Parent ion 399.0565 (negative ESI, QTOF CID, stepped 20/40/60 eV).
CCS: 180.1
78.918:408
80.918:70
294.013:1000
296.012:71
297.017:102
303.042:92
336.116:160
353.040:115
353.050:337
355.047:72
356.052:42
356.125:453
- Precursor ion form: [M+HCOO]-
- Which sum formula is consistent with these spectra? C15H19BrN2O3
- Which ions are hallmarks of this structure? 78.918 = bromide
- Molecular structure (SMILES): c1ccc(C(=O)N2CCCC(O)(CC(N)=O)C2)c(C)c1Br
